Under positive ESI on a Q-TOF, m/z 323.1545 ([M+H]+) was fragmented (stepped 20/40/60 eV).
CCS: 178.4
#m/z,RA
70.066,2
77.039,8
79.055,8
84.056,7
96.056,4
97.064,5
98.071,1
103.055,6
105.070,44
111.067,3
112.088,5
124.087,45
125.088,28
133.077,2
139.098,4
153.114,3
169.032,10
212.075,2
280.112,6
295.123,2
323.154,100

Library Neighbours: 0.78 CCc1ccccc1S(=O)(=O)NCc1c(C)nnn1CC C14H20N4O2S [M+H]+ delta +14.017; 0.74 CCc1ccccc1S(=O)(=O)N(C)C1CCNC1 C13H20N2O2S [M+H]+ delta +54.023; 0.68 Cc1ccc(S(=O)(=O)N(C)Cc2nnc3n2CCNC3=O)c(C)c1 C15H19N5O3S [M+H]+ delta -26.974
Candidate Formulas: C15H19F5N2 (+1.2 ppm), C15H22N4O2S (+2.7 ppm), C17H23ClN2O2 (+7.5 ppm), C12H18N8O3 (-9.2 ppm); 39 CHNOPSFCl formulas within 10 ppm
Formula: C15H22N4O2S
Fragments: 169.032 C8H9O2S+; 124.087 C6H10N3+; 105.070 C8H9+; 84.056 C3H6N3+; 77.039 C6H5+
Groups: sulfonamide, benzene ring
Smiles: CCn1c(C)nnc1CN(C)S(=O)(=O)c1ccc(C)c(C)c1
Name: N-[(4-ethyl-5-methyl-4H-1,2,4-triazol-3-yl)methyl]-N,3,4-trimethylbenzene-1-sulfonamide
